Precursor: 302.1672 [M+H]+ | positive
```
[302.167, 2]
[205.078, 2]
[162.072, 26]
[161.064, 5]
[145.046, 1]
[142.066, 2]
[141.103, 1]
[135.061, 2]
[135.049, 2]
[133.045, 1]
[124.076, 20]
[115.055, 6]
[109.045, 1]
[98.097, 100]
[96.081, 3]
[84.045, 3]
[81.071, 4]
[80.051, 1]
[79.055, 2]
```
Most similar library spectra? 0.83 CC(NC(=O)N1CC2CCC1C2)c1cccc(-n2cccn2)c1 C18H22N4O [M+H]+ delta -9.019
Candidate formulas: C17H20FN3O (+2.9 ppm), C9H19N9O3 (-3.9 ppm), C12H20F5N3 (+7.3 ppm), C14H24FN3OS (-8.3 ppm), C12H23N5O2S (+8.9 ppm); 20 CHNOPSFCl formulas within 10 ppm
From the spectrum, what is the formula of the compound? C17H20FN3O
Top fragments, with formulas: 162.072 C10H9FN+, 124.076 C7H10NO+, 98.097 C6H12N+
Can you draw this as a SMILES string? C=CCN(C(=O)NCCc1c[nH]c2ccc(F)cc12)C1CC1
Instrument: Bruker timsTOF Pro 2
Energy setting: 20/40/60 eV combined
Collision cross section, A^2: 164.5
